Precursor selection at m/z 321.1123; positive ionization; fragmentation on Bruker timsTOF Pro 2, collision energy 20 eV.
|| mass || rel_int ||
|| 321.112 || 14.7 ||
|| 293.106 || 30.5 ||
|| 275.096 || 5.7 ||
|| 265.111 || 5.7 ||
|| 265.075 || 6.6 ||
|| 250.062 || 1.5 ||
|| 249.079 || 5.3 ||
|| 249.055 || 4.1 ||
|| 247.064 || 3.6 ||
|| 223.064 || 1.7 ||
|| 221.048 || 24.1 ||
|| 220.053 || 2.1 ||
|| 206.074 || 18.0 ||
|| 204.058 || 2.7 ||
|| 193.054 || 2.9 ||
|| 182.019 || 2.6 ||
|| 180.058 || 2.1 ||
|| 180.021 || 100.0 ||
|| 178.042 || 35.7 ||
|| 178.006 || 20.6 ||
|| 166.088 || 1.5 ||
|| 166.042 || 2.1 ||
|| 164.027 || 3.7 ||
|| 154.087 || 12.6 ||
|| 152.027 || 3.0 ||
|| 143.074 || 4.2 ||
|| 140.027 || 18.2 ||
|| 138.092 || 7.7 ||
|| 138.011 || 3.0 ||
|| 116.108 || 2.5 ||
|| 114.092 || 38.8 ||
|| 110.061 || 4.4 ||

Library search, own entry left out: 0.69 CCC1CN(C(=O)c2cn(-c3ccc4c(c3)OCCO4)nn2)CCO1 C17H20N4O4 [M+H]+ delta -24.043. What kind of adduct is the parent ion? [M+H]+. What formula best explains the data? C15H17ClN4O2. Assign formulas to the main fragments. 249.055 C11H10ClN4O+, 114.092 C6H12NO+, 110.061 C6H8NO+. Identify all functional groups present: amide, benzene ring, aryl chloride. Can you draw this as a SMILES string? CC1CCOCCN1C(=O)c1cn(-c2cccc(Cl)c2)nn1.
